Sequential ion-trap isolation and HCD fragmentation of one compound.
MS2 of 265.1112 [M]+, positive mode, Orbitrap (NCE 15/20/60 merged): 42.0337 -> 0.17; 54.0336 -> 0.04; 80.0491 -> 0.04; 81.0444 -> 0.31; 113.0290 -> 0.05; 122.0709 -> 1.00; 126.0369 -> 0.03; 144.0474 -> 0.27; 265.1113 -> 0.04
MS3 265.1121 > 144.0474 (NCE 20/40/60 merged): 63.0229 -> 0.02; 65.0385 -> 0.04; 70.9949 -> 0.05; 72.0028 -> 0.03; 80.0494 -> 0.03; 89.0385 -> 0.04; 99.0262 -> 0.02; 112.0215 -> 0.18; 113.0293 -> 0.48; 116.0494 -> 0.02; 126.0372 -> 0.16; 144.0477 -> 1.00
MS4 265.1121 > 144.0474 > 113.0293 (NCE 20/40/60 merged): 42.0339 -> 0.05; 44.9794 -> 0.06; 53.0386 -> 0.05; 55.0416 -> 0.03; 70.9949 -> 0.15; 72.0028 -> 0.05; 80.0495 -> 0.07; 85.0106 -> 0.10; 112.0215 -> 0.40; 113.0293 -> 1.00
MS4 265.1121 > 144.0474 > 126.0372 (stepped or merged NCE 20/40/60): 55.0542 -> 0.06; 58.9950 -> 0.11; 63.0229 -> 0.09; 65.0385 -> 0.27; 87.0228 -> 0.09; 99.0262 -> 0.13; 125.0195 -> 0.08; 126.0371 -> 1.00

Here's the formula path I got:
C12H17N4OS+ -(C6H7N3)-> C6H10NOS+ -(CH3O)-> C5H7NS+
C12H17N4OS+ -(C6H7N3)-> C6H10NOS+ -(H2O)-> C6H8NS+
Formula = C12H17N4OS+
Class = Organoheterocyclic compounds > Diazines > Pyrimidines and pyrimidine derivatives
Np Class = Alkaloids; Nicotinic acid alkaloids; Pyridine alkaloids
Name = thiamine
Smiles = s1c[n+](Cc2cnc(C)nc2N)c(C)c1CCO
